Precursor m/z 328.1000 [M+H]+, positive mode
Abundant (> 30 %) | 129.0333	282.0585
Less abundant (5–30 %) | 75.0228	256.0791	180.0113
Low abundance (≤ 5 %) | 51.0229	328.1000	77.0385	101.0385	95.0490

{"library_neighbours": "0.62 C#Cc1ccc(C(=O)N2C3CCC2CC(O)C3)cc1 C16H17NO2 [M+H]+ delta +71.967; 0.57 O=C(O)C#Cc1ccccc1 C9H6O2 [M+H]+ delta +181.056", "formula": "C18H17NO3S", "fragments": "282.0585 C16H12NO2S+, 256.0791 C15H14NOS+, 180.0113 C8H6NO2S+, 129.0333 C9H5O+, 75.0228 C6H3+", "diagnostic_ions": "77.0385 = phenyl", "smiles": "c1ccccc1C#CC(=O)Nc1sc(C)c(C)c1C(=O)OCC", "instrument": "Orbitrap ID-X, MSn scans merged into one pseudo-MS2", "collision_energy": "stepped or merged NCE 15/20/40/60"}
